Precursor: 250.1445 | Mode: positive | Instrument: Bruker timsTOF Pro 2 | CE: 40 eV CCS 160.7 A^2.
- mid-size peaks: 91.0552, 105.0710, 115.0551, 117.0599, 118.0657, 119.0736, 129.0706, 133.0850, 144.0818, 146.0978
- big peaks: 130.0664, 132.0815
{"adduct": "[M+H]+", "formula": "C14H19NO3", "smiles": "CC1CN(C(C)C(=O)O)CC(c2ccccc2)O1"}
